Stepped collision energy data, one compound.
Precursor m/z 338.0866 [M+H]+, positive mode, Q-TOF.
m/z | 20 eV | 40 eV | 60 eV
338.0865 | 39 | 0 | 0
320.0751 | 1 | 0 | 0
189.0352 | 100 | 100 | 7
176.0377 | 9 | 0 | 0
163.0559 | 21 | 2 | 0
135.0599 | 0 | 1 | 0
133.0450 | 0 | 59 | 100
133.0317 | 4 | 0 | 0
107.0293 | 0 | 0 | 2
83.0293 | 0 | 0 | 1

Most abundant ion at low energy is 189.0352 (C11H6FO2+); at high energy it is 133.0450 (C9H6F+).
1. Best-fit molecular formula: C16H16FNO4S
2. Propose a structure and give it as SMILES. C(NC(=O)c1ccc(-c2ccccc2F)o1)C1CCS(=O)(=O)C1
